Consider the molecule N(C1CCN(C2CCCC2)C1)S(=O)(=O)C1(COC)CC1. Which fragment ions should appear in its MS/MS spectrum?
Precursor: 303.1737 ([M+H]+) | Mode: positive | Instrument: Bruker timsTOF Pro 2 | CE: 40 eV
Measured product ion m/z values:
#m/z,intensity [%],assignment
68.051,10,C4H6N+
70.066,66,C4H8N+
82.066,17,C5H8N+
83.061,37,C4H7N2+
94.066,12,C6H8N+
110.097,18,C7H12N+
111.092,20,C6H11N2+
111.105,10,C7H13N+
122.097,36,C8H12N+
125.109,11,C7H13N2+
136.113,10,C9H14N+
138.129,21,C9H16N+
139.124,100,C8H15N2+
203.086,64,C8H15N2O2S+
235.112,72,C9H19N2O3S+
303.175,68,C14H27N2O3S+
